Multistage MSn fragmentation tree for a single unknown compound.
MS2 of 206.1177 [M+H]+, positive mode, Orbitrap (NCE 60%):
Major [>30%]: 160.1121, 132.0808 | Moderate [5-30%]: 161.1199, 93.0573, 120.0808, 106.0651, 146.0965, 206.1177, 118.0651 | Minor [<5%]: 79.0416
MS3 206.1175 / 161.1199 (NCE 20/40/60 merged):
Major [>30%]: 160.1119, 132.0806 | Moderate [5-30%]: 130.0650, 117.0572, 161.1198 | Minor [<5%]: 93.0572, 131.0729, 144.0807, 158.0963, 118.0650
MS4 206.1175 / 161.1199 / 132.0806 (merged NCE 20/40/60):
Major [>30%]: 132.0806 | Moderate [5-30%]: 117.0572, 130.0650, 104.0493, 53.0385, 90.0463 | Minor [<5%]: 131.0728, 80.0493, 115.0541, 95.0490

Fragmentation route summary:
C12H16NO2+, minus CHO2 gives C11H15N+, minus C2H5 gives C9H10N+
Determine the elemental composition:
C12H15NO2
SMILES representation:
C1(C(=O)O)(c2cccnc2)CCCCC1
